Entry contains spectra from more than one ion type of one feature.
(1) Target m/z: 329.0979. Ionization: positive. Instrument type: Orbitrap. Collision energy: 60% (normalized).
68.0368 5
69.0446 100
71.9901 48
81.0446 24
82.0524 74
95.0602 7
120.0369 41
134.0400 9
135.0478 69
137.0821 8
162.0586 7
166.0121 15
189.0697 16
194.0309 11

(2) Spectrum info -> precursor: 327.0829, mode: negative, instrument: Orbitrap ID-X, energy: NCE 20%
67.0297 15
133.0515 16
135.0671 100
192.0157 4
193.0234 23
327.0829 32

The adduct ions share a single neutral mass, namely 328.0906 from 329.0979 as [M+H]+, 328.0902 from 327.0829 as [M-H]-.
{"formula": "C15H13FN6S", "fragments": "from the [M+H]+ precursor, 95.0602 C5H7N2+, 82.0524 C4H6N2+, 81.0446 C4H5N2+, 69.0446 C3H5N2+, 68.0368 C3H4N2+", "smiles": "c1cn(CCNc2nn3cc(-c4ccc(F)cc4)nc3s2)cn1"}
